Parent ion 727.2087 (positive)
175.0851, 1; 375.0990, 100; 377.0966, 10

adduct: [2M+Na]+
neutral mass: 352.1093
formula: C16H20N2O5S
smiles: C=CCNC(=O)C1CCCN1S(=O)(=O)c1ccc2c(c1)OCCO2
instrument: Bruker timsTOF Pro 2
collision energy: 60 eV
ccs: 272.0
